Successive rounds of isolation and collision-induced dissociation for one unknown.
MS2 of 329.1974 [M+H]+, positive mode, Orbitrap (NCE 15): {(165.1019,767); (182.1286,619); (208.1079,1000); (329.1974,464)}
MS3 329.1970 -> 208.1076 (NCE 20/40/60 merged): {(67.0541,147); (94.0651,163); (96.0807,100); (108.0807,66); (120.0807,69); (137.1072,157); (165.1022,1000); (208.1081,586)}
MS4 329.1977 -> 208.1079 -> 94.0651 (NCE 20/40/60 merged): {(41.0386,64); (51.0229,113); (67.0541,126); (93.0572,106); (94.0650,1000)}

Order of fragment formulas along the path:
C18H25N4O2+ -(C8H11N)-> C10H14N3O2+ -(C4H6N2O2)-> C6H8N+
1. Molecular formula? C18H24N4O2
2. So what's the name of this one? 4-(5-AMINO-4-METHYL-1,2-OXAZOL-3-YL)-N-(2-PHENYLETHYL)PIPERIDINE-1-CARBOXAMIDE
3. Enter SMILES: Cc1c(C2CCN(C(=O)NCCc3ccccc3)CC2)noc1N
